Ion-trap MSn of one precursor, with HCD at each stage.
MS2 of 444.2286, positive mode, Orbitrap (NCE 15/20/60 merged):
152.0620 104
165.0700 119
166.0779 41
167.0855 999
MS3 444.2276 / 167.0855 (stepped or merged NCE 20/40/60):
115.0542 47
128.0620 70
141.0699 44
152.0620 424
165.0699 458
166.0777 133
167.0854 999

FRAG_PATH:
C27H30N3O3+, minus C14H19N3O3 gives C13H11+
ADDUCT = [M+H]+
FORMULA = C27H29N3O3
SMILES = CCOc1ccc(N2CC(CNC(=O)NC(c3ccccc3)c3ccccc3)CC2=O)cc1
